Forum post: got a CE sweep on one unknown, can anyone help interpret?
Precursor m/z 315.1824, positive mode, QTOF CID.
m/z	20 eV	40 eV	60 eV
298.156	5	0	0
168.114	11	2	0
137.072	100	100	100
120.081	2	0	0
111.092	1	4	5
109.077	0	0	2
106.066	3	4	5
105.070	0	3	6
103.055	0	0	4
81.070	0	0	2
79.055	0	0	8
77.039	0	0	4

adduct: [M+H]+
fragments: 168.114 C8H14N3O+; 137.072 C7H9N2O+
formula: C17H22N4O2
name: 3-[N-methyl-1-(1,3,5-trimethyl-1H-pyrazol-4-yl)formamido]-3-phenylpropanamide
smiles: Cc1nn(C)c(C)c1C(=O)N(C)C(CC(N)=O)c1ccccc1
